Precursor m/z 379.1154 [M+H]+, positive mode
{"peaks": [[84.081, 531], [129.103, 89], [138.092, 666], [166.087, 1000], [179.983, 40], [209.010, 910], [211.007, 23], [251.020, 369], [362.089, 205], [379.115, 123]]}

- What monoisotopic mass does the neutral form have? 378.1070
- State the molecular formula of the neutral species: C15H18ClF3N4O2
- Main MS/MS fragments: 362.089 C15H16ClF3N3O2+; 251.020 C9H7ClF3N2O+; 166.087 C9H12NO2+; 129.103 C6H13N2O+; 84.081 C5H10N+
- Structurally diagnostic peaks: 84.081 = tetrahydropyridinium (piperidine type)
- Structure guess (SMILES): NC(=O)C1CCCCN1C(=O)CCNc1ncc(C(F)(F)F)cc1Cl
- Which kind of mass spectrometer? Bruker timsTOF Pro 2
- Which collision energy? stepped 20/40/60 eV
- CCS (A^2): 178.5
